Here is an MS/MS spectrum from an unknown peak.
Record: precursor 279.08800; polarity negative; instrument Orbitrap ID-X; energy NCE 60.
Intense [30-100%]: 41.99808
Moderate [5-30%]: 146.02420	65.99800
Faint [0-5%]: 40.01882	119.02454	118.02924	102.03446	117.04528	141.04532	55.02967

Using [M-H]-, the arithmetic 279.08800 + 1.0073 gives 280.0953 Da for M.
Exam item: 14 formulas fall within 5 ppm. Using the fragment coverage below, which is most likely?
C10H12F4N4O +2.0 ppm, 87%
C15H12N4O2 -2.7 ppm, 100%
C8H9FN10O +2.8 ppm, 89%
C7H14ClFN8O -3.7 ppm, 91%
Final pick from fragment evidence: C15H12N4O2, at -2.7 ppm, RDBE 12.
Annotated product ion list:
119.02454 C6H3N2O-, loss of C9H8N2O
118.02924 C7H4NO-, loss of C8H7N3O
102.03446 C7H4N-, loss of C8H7N3O2
65.99800 C3NO-, loss of C12H11N3O
41.99808 CNO-, loss of C14H11N3O; cyanate
Fragment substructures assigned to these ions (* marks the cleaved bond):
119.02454 *C(=O)Nc1ccncc1
118.02924 *NC(=O)c1ccccc1*
We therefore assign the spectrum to Cc1noc(-c2ccccc2C(=O)Nc2ccncc2)n1, a compound of formula C15H12N4O2.
